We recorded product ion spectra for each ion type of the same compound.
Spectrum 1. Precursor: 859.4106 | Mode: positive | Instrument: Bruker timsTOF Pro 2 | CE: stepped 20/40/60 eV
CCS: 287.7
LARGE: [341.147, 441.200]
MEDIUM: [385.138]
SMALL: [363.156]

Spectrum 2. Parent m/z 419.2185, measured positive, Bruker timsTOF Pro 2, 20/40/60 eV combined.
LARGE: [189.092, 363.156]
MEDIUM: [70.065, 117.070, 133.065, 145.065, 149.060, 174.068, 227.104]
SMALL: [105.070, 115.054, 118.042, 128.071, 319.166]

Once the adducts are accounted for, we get 418.2107 from 859.4106 as [2M+Na]+; 418.2112 from 419.2185 as [M+H]+.
Write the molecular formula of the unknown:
C22H30N2O6
Can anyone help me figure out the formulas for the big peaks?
from the [2M+Na]+ precursor, 441.200 C22H30N2NaO6+, 385.138 C18H22N2NaO6+, 341.147 C17H22N2NaO4+
Putative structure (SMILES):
CC(C)(C)OC(=O)N1CC(OCC(=O)N2CCCC2c2cccc3c2OCCO3)C1
